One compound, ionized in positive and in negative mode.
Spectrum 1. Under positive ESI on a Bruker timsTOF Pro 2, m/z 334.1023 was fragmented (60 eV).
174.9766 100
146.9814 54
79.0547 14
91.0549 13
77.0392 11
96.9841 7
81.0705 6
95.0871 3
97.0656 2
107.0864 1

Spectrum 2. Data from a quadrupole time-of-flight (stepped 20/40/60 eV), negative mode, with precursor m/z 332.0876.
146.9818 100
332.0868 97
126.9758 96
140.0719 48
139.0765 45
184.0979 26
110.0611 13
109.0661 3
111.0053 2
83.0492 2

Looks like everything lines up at 333.0950 from 334.1023 as [M+H]+, 333.0949 from 332.0876 as [M-H]- neutral.
FORMULA: C15H18ClF2NO3
FRAGMENTS: from the [M+H]+ precursor, 174.9766 C7H2ClF2O+, 146.9814 C6H2ClF2+, 95.0871 C7H11+, 81.0705 C6H9+, 79.0547 C6H7+
SMILES: O=C(NC(CCO)C1CCOCC1)c1cc(F)c(Cl)cc1F
NAME: 4-chloro-2,5-difluoro-N-[3-hydroxy-1-(oxan-4-yl)propyl]benzamide
